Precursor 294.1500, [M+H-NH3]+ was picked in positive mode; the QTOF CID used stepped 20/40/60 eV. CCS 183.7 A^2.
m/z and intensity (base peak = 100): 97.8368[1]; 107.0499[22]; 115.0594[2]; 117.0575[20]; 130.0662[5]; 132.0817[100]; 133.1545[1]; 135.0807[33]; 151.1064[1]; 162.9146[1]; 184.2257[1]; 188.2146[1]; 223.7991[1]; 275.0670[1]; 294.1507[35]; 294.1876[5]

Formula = C19H22N2O2
Smiles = CCOc1ccc(CC(=O)NC2Cc3ccccc3C2N)cc1
Name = N-[(1R,2R)-1-amino-2,3-dihydro-1H-inden-2-yl]-2-(4-ethoxyphenyl)acetamide
